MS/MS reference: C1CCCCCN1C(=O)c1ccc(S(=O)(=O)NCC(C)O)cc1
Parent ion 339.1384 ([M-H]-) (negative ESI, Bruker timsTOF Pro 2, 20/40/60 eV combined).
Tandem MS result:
high: 339.139 [C16H23N2O4S-]
mid: 202.124 [C13H16NO-],217.135,218.119,266.086 [C13H16NO3S-],281.098 [C13H17N2O3S-]
low: 92.051 [C6H6N-]
Ion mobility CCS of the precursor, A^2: 186.9
